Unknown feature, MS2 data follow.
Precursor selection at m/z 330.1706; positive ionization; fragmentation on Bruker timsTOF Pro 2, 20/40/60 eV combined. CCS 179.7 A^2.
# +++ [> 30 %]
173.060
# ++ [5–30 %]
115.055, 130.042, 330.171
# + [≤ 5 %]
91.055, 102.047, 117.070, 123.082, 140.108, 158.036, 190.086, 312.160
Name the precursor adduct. [M+H]+. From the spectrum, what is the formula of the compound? C19H23NO4. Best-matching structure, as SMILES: C1CC2(CCO1)C(O)CC2NC(=O)c1coc2ccc(CC)cc12.
